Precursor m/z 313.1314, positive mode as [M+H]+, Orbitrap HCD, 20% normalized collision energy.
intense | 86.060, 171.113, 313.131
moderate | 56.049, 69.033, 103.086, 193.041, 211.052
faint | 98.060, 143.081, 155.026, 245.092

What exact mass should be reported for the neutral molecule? 312.1241
Which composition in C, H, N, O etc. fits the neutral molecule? C15H21ClN2O3
Title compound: 4-(4-Chloro-2-methylphenoxy)-N-(4-morpholinyl)butanamide
2D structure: Cc1cc(Cl)ccc1OCCCC(=O)NN1CCOCC1
